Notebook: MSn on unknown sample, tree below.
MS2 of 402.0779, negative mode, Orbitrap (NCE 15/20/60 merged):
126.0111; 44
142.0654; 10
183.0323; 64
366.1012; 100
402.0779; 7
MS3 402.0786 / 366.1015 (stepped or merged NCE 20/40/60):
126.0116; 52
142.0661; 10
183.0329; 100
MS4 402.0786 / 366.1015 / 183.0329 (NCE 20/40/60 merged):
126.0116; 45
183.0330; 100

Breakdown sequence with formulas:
C20H18Cl2N3O2-, minus ClH gives C20H17ClN3O2-, minus C12H9NO gives C8H8ClN2O-
Q: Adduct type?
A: [M+Cl]-
Q: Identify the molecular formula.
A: C20H18ClN3O2
Q: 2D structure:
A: O=C(CCc1ccc2ccccc2n1)NCC(=O)Nc1ccc(Cl)cc1
